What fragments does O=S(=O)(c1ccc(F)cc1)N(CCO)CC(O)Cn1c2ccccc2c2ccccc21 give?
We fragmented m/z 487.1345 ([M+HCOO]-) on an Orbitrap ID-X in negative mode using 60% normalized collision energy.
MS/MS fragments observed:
mass = 44.9977; 95.0296; 111.0246; 158.9913; 166.0654; 174.0022; 216.0125; 218.0284
Relative intensity = 42; 45; 3; 100; 9; 18; 4; 28
label = -; C6H4F-; -; -; -; C9H4NOS-; -; C11H8NO2S-
